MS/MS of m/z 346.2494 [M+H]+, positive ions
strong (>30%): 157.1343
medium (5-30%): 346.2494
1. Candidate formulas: C20H31N3O2 (+1.4 ppm), C17H32FN3O3 (-1.9 ppm), C19H36ClNO2 (-3.9 ppm); 14 CHNOPSFCl formulas within 10 ppm
2. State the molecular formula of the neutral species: C20H31N3O2
3. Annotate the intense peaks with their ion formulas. 157.1343 C8H17N2O+
4. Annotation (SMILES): Cc1cc(C)cc(CC(C)NC(=O)N(C)CC2CCN(C(C)=O)C2)c1
5. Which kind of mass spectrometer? Bruker timsTOF Pro 2
6. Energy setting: 20 eV
7. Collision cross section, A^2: 183.9
